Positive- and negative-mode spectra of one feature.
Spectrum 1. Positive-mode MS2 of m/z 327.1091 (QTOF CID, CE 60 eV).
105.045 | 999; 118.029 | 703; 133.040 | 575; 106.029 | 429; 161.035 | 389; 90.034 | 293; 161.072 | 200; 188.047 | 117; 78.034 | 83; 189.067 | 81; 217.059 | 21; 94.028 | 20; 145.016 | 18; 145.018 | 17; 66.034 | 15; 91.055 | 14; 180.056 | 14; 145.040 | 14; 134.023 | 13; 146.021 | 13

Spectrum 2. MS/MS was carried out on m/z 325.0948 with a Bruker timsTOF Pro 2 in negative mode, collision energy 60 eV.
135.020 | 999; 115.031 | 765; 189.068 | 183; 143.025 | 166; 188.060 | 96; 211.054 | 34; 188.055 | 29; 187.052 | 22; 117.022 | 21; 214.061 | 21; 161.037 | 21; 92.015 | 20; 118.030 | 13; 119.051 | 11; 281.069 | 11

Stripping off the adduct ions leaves 326.1018 from 327.1091 as [M+H]+; 326.1021 from 325.0948 as [M-H]-.
Top-ranked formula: C16H14N4O4. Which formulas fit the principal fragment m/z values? from the [M-H]- precursor, 189.068 C10H9N2O2-, 188.060 C10H8N2O2-, 143.025 C8H3N2O-, 135.020 C6H3N2O2-, 115.031 C7H3N2-. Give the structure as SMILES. CCn1c(=O)[nH]c2cc(C(=O)Nc3cccnc3O)ccc2c1=O.
